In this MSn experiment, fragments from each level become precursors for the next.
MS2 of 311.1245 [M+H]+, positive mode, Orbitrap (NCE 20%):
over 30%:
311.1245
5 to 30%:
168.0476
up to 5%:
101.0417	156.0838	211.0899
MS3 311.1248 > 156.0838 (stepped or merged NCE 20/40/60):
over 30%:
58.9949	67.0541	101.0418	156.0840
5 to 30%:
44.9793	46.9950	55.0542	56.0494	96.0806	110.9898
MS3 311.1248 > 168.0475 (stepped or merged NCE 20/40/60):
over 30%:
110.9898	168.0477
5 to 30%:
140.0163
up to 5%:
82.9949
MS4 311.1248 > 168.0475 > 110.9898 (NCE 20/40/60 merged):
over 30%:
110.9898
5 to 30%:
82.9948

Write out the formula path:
C15H23N2OS2+ -(C7H9NOS)-> C8H14NS+
C15H23N2OS2+ -(C7H13NS)-> C8H10NOS+ -(C3H7N)-> C5H3OS+
Question: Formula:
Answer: C15H22N2OS2
Question: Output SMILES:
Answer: O=C(c1cccs1)N1CCCN(C2CCSCC2)CC1
